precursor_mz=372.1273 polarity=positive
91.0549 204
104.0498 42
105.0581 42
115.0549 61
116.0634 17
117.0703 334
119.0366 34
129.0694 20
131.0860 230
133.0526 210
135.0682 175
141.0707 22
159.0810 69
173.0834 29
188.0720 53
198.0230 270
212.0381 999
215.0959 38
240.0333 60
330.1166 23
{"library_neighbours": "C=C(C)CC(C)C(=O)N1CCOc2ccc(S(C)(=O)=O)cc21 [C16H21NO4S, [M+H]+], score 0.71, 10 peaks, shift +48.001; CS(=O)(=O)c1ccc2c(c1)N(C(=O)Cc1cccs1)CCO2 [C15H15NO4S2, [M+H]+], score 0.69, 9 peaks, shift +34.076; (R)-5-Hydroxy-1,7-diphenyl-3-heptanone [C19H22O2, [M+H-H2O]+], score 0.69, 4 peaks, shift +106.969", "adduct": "[M+H]+", "formula": "C20H21NO4S", "diagnostic_ions": "91.0549 = benzyl/tropylium", "groups": "amide; sulfone; benzene ring", "smiles": "CS(=O)(=O)c1ccc2c(c1)N(C(=O)CC1CC1c1ccccc1)CCO2", "instrument": "Bruker timsTOF Pro 2", "collision_energy": "40 eV"}
